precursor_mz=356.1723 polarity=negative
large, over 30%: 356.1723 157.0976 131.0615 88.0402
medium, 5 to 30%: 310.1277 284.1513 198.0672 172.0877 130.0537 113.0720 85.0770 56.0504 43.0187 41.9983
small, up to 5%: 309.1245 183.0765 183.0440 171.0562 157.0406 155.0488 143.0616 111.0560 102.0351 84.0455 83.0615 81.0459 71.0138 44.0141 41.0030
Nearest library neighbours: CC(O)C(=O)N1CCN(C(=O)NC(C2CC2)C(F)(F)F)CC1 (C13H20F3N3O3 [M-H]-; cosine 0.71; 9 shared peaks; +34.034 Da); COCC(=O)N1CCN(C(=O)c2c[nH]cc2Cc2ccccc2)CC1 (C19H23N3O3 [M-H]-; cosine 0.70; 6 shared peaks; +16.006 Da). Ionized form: [M-H]-. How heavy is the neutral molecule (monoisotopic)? 357.1801. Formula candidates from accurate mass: C15H27ClF3N3O (+0.3 ppm), C18H23N5O3 (-1.4 ppm), C15H32FNO3S2 (-3.3 ppm), C12H29Cl2N7O (-4.2 ppm); 23 CHNOPSFCl formulas within 5 ppm. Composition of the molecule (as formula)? C18H23N5O3. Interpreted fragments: 157.0976 C7H13N2O2-, 131.0615 C8H7N2-, 88.0402 C3H6NO2-. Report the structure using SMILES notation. Cc1ccn(-c2ccccc2NC(=O)N2CCN(C(=O)C(C)O)CC2)n1. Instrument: Orbitrap ID-X, MSn scans merged into one pseudo-MS2. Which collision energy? NCE 20/30/40/60 merged.
